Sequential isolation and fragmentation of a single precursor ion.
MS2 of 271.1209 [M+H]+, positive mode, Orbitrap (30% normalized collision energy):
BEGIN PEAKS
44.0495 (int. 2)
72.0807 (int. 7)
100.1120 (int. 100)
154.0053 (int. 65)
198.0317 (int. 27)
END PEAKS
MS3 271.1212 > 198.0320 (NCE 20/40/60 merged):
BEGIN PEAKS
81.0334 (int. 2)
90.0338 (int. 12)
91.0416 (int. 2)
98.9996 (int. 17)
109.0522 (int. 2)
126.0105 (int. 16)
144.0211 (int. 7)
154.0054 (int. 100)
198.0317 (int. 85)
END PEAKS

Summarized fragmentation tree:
C13H20ClN2O2+ -(C4H11N)-> C9H9ClNO2+
Proposed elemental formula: C13H19ClN2O2. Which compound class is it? Benzoic acids and derivatives. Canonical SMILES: N(CC)(CC)CCOC(=O)c1ccc(N)cc1Cl. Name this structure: Chloroprocaine.
